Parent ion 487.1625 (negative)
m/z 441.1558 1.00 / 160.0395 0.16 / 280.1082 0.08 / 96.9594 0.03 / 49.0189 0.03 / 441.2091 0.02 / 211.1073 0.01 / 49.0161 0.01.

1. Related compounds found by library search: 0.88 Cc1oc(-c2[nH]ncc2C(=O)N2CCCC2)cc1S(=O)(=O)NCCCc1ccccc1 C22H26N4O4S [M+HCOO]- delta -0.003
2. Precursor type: [M+HCOO]-
3. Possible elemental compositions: C17H24ClFN8O3 (-0.2 ppm), C25H22N4O4 (+0.4 ppm), C18H19FN10O3 (+3.9 ppm); 118 CHNOPSFCl formulas within 5 ppm
4. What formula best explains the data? C25H22N4O4
5. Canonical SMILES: COc1ccc(-n2c(C)nc3ccc(NC(=O)CNC(=O)c4ccccc4)cc3c2=O)cc1
6. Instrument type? Orbitrap ID-X
7. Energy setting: NCE 20
